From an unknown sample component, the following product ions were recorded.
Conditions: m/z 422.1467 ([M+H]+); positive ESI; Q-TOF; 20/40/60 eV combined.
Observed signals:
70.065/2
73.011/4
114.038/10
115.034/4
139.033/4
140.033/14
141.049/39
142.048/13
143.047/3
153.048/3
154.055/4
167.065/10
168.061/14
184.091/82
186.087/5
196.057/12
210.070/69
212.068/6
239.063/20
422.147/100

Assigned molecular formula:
C19H21F2N5O2S
2D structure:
Cc1csc(N2CCN(C(=O)NC3CCN(c4c(F)cccc4F)C3=O)CC2)n1
What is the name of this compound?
N-[1-(2,6-difluorophenyl)-2-oxopyrrolidin-3-yl]-4-(4-methyl-1,3-thiazol-2-yl)piperazine-1-carboxamide
